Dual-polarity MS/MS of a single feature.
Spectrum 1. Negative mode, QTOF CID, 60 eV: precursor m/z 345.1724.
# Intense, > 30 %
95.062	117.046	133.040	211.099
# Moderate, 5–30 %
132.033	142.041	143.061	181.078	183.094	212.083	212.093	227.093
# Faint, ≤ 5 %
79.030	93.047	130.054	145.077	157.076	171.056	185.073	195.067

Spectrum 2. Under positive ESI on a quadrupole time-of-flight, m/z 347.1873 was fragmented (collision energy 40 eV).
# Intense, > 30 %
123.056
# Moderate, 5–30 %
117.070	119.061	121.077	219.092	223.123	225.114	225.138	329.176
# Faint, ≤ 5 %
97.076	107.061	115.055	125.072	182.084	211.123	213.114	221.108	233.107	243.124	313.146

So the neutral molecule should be 346.1797 from 345.1724 as [M-H]-; 346.1800 from 347.1873 as [M+H]+.
1. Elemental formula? C21H22N4O
2. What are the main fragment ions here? from the [M-H]- precursor, 211.099 C12H11N4-, 133.040 C7H5N2O-, 132.033 C7H4N2O-, 117.046 C7H5N2-, 95.062 C5H7N2-
3. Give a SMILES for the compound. n1[nH]c(C)c(C)c1C(=O)Nc1ccccc1N1CCc2ccccc2C1
